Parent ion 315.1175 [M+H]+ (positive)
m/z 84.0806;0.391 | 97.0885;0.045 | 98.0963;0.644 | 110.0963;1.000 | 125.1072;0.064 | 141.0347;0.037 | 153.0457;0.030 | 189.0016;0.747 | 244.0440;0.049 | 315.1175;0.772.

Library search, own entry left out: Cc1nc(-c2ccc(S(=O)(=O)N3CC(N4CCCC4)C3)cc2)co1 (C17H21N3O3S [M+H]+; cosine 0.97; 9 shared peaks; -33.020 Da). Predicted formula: C14H19FN2O3S. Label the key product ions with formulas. 189.0016 C7H6FO3S+, 110.0963 C7H12N+, 98.0963 C6H12N+. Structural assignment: COc1ccc(S(=O)(=O)N2CC(N3CCCC3)C2)cc1F. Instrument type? Orbitrap ID-X. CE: 30% (normalized).
